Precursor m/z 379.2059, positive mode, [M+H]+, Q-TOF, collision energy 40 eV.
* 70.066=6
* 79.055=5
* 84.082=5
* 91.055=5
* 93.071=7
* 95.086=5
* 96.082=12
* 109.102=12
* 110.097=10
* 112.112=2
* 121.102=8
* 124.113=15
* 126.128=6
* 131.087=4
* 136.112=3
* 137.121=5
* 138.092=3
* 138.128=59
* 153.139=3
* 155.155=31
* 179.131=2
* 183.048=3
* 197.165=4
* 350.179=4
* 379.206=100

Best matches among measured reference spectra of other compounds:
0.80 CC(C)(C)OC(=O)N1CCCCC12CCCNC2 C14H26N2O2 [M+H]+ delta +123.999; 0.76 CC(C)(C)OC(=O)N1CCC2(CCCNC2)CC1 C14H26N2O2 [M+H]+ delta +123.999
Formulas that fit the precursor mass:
C20H30N2O3S (+2.4 ppm), C18H32F2N2S2 (+3.0 ppm), C20H30F4S (-4.8 ppm), C21H31O4P (+6.9 ppm); 58 CHNOPSFCl formulas within 10 ppm
Deduce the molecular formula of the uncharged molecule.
C20H30N2O3S
Fragment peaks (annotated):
155.155 C9H19N2+; 138.128 C9H16N+; 124.113 C8H14N+
Structure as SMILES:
O=C(CS(=O)(=O)CCCc1ccccc1)N1CCCC2CNCCCC21
